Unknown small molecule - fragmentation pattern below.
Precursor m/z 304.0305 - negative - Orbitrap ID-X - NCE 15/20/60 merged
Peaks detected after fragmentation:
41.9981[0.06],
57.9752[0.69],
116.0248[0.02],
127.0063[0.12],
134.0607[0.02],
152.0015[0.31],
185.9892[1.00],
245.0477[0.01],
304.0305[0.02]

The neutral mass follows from [M-H]- as 304.0305 + 1.0073 = 305.0378 Da.
Even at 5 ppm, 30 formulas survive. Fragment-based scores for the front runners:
C12H8FN5O2S -1.6 ppm, 100%
C13H12N3O2PS -3.3 ppm, 100%
C14H12ClN3OS -3.9 ppm, 100%
C11H15NO5S2 -4.6 ppm, 99%
Fragment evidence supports C14H12ClN3OS and C12H8FN5O2S equally; accepted formula C14H12ClN3OS at -3.9 ppm with RDBE 10.
Fragment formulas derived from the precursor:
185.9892 C6H5ClN3S-, loss of C8H6O
127.0063 C5H4ClN2-, loss of C9H7NOS
57.9752 CNS-, loss of C13H11ClN2O
41.9981 CNO-, loss of C13H11ClN2S; cyanate
Substructures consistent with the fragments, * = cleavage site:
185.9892 *NC(=S)Nc1ccc(Cl)cn1
127.0063 *Nc1ccc(Cl)cn1
ID: O=C(Cc1ccccc1)NC(=S)Nc1ccc(Cl)cn1  FORMULA: C14H12ClN3OS
